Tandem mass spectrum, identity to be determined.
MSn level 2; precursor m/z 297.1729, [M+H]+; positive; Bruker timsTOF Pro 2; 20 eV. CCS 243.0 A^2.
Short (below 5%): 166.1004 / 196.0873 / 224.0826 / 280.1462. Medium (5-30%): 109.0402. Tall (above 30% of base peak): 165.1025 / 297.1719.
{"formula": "C14H21FN4O2", "smiles": "Cc1c(C(=O)N2CC(F)CC2C(N)=O)cnn1CC(C)C"}
